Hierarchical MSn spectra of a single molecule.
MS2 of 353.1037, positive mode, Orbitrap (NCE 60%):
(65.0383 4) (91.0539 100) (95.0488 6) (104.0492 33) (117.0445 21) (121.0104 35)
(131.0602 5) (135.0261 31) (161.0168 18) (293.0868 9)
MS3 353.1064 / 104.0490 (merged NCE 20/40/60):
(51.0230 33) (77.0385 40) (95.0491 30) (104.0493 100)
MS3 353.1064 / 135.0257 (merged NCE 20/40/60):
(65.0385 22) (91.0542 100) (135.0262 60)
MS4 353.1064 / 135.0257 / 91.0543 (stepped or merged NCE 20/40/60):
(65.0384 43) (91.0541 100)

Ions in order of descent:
C16H18N4NaO2S+, minus C9H12N3NaO2S gives C7H6N+
Question: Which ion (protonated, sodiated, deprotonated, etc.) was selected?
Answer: [M+Na]+
Question: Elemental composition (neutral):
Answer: C16H18N4O2S
Question: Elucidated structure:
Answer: Cc1noc(C)c1CC(=O)NCC(c1cccs1)n1cccn1
